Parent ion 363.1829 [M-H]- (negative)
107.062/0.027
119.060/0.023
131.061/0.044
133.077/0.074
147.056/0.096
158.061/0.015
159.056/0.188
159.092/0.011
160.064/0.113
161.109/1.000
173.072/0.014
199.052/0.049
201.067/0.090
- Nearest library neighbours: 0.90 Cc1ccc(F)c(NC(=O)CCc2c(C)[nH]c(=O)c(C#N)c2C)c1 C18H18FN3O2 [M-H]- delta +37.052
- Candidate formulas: C21H24N4O2 (+0.7 ppm), C20H28O6 (+4.4 ppm), C21H29FO2S (+8.1 ppm); 49 CHNOPSFCl formulas within 10 ppm
- Which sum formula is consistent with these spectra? C21H24N4O2
- Substructures: amide, aniline nitrogen, nitrile, benzene ring, pyridine, pyrrolidine
- Deduced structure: Cc1[nH]c(=O)c(C#N)c(C)c1CCC(=O)Nc1cccc(N2CCCC2)c1
- MS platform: Bruker timsTOF Pro 2
- CE: 60 eV
- CCS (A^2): 186.4
